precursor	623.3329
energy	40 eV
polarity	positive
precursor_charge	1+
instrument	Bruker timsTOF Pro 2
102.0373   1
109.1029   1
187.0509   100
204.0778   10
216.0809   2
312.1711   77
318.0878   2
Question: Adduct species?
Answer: [2M+H]+
Question: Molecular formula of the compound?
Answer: C18H21N3O2
Question: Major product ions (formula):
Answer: 312.1711 C18H22N3O2+; 204.0778 C10H10N3O2+; 187.0509 C10H7N2O2+
Question: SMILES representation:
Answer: Cc1noc(-c2ccccc2C(=O)NC2CC23CCCCC3)n1
